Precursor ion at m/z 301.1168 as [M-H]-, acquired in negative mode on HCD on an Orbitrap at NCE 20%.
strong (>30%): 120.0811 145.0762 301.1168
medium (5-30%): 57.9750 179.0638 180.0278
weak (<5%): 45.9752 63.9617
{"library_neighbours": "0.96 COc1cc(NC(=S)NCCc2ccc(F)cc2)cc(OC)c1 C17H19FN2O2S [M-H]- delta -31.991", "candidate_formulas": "C9H23N2O7P (-0.7 ppm), C10H23ClN2O6 (-1.3 ppm), C17H19FN2S (-4.0 ppm), C7H14F4N8O (+4.7 ppm), C11H18N4O6 (+4.8 ppm); 20 CHNOPSFCl formulas within 5 ppm", "formula": "C17H19FN2S", "fragments": "179.0638 C9H11N2S-, 120.0811 C8H10N-, 57.9750 CNS-", "smiles": "Cc1ccc(C)c(NC(=S)NCCc2ccc(F)cc2)c1"}
